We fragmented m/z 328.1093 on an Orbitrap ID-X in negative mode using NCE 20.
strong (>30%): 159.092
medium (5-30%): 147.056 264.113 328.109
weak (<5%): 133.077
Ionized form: [M-H]-. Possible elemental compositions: C13H20F4NO2P (-0.6 ppm), C10H13F2N9O2 (+1.7 ppm), C15H18F3N3S (-2.4 ppm), C9H17F6N3O3 (-2.5 ppm), C17H16FN3O3 (-3.0 ppm); 28 CHNOPSFCl formulas within 5 ppm. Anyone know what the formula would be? C17H16FN3O3. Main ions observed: 264.113 C16H14N3O-, 159.092 C10H11N2-, 147.056 C8H7N2O-. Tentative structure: O=C(O)c1ncccc1C(=O)N1CCN(c2ccccc2F)CC1.
